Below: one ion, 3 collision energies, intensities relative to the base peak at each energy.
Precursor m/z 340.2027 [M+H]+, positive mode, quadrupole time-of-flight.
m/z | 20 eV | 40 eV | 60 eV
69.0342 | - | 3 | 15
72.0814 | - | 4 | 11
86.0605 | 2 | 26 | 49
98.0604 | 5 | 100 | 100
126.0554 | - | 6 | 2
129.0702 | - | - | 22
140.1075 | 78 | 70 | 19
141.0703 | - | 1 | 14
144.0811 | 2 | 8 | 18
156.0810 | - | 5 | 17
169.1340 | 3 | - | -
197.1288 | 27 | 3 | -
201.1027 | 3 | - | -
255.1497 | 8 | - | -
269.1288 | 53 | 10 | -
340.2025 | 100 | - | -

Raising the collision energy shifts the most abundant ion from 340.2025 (C20H26N3O2+) to 98.0604 (C5H8NO+).
1. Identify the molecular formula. C20H25N3O2
2. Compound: N-(naphthalen-1-yl)-2-{[2-(propan-2-yl)pyrrolidin-3-yl]formamido}acetamide
3. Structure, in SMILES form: CC(C)C1NCCC1C(=O)NCC(=O)Nc1cccc2ccccc12
